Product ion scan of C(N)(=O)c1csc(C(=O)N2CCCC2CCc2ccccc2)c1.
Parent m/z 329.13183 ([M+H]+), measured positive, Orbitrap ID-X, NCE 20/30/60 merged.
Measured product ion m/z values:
mz,intensity
70.02845,49
91.05401,323
95.01254,22
110.98970,104
117.06978,90
120.00790,23
126.00066,25
135.98505,75
153.99565,999
171.02246,58
183.02254,38
329.13216,424
